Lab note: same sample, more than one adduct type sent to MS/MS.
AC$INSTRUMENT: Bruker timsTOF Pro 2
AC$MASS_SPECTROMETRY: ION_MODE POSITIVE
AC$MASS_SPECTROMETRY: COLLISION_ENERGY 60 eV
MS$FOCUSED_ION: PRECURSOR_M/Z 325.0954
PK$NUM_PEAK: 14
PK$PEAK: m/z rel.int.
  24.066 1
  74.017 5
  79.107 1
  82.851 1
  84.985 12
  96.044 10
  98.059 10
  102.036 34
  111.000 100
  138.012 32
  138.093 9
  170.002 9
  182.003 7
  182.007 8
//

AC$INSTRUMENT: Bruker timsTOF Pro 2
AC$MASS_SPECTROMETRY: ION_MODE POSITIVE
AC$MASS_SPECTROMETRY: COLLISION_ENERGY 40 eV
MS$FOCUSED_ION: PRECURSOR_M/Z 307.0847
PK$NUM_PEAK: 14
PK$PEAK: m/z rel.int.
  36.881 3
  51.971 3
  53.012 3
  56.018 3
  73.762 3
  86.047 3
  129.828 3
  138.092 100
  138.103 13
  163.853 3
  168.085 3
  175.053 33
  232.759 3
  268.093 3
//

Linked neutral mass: 324.0881 from 325.0954 as [M+H]+, 324.0880 from 307.0847 as [M+H-H2O]+
- Formula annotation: C15H17ClN2O4
- Which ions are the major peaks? from the [M+H]+ precursor, 170.002 C7H5ClNO2+, 138.093 C8H12NO+, 138.012 C7H5ClN+, 102.036 C7H4N+, 96.044 C5H6NO+
- Structure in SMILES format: O=C(CCn1c(=O)oc2cc(Cl)ccc21)N(CCO)C1CC1
